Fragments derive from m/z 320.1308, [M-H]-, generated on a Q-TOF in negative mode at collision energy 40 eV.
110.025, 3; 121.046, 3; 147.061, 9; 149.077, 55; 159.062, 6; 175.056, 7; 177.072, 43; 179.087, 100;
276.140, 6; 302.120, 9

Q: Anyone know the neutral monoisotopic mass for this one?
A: 321.1376
Q: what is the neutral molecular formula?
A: C17H20FNO4
Q: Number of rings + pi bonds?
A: 8
Q: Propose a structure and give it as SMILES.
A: O=C(O)C1CC1C(=O)NCC1(c2ccc(F)cc2)CCOCC1
